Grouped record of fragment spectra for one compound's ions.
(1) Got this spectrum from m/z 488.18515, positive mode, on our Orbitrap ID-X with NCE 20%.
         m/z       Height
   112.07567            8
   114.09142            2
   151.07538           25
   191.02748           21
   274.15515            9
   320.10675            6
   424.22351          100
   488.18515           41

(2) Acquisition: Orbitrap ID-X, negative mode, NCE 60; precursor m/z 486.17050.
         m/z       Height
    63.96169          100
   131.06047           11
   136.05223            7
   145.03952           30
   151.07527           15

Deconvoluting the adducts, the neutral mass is 487.1779 from 488.18515 as [M+H]+, 487.1778 from 486.17050 as [M-H]-.
1. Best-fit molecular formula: C24H29N3O6S
2. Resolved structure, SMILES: COc1cc(CS(=O)(=O)c2nc3ccccc3n2CC(=O)N2CC(C)OC(C)C2)cc(OC)c1
